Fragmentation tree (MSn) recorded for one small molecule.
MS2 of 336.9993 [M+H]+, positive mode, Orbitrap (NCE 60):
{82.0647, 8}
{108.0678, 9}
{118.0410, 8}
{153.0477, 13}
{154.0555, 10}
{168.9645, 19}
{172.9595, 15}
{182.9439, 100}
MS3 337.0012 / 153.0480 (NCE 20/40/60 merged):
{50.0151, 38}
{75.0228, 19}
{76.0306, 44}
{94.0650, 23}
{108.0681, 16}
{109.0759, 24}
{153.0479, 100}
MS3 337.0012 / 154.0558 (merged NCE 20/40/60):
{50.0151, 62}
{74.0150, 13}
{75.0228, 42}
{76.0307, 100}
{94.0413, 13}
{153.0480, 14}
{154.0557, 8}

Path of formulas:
C14H14BrN2OS+, minus C7H5BrO gives C7H9N2S+
C14H14BrN2OS+, minus C7H4BrO gives C7H10N2S+
{"formula": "C14H13BrN2OS", "smiles": "Cc1cc(C)nc(SCC(=O)c2ccc(Br)cc2)n1"}
